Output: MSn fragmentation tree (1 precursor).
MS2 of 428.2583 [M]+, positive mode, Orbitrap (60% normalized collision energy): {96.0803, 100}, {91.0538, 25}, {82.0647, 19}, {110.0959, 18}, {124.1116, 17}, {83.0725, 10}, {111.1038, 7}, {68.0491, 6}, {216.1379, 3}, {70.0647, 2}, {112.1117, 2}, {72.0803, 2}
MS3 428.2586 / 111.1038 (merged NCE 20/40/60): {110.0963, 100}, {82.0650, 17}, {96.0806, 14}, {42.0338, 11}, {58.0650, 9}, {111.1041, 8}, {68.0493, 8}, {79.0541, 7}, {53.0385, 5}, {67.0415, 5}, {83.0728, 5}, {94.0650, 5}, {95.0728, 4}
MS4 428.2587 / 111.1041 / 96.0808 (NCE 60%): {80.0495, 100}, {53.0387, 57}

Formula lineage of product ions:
C29H34NO2+, minus C22H21O2 gives C7H13N+, minus CH3 gives C6H10N+
Formula: C29H34NO2+
Class: Benzenoids > Benzene and substituted derivatives > Diphenylmethanes
Smiles: c1cccc(C(O)(c2ccccc2)C23CC[N+](CCOCc4ccccc4)(CC2)CC3)c1
Name: Umeclidinium
